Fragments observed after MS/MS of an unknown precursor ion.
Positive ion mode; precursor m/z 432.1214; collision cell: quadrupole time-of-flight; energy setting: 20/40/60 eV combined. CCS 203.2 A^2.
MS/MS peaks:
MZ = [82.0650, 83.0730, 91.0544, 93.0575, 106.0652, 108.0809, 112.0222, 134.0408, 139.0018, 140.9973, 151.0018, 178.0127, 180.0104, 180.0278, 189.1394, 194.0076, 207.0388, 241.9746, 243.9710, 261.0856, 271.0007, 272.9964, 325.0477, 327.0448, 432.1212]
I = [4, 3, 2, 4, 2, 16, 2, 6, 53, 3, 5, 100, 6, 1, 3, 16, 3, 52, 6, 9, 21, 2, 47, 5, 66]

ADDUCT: [M+H]+
PRECURSOR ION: C21H23FN3O2S2+
FRAGMENTS: 325.0477 C14H14FN2O2S2+; 241.9746 C9H5FNO2S2+; 178.0127 C9H5FNS+
FORMULA: C21H22FN3O2S2
RDBE: 12
SMILES: Cc1ccccc1NC1CCN(S(=O)(=O)c2csc(-c3ccc(F)cc3)n2)CC1
